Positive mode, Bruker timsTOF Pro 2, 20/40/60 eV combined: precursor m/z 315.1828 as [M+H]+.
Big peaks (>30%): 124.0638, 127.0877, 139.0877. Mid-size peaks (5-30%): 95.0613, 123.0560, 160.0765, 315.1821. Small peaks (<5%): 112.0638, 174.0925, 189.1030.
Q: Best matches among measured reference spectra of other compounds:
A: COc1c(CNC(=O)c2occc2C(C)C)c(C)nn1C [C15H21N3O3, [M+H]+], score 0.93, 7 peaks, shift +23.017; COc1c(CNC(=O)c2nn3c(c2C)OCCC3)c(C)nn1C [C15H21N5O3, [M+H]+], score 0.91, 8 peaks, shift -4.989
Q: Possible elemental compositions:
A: C17H22N4O2 (+4.0 ppm), C13H27FO7 (+4.6 ppm), C12H28FN2O4P (-4.9 ppm), C12H20F2N8 (-7.6 ppm), C14H28F2O3S (+8.9 ppm); 26 CHNOPSFCl formulas within 10 ppm
Q: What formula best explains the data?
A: C17H22N4O2
Q: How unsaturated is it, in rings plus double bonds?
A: 9
Q: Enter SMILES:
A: C(NC1CC(=O)N(c2ccccc2)C1)c1c(C)nn(C)c1OC
Q: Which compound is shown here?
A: 4-{[(5-methoxy-1,3-dimethyl-1H-pyrazol-4-yl)methyl]amino}-1-phenylpyrrolidin-2-one
